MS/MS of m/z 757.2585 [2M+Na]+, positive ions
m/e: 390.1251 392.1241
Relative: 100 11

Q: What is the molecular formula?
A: C20H21N3O2S
Q: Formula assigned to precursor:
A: C40H42N6NaO4S2+
Q: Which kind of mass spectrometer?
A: Bruker timsTOF Pro 2
Q: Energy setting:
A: 20 eV
Q: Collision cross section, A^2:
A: 262.7
